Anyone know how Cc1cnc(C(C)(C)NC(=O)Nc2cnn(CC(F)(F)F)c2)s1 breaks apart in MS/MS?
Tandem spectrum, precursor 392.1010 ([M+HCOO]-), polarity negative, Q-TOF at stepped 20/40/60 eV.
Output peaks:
major (30-100%)	346.0964 [C13H15F3N5OS-]
moderate (5-30%)	164.0438 [C5H5F3N3-]
minor (0-5%)	97.0211 81.0336
Ion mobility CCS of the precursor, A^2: 191.7
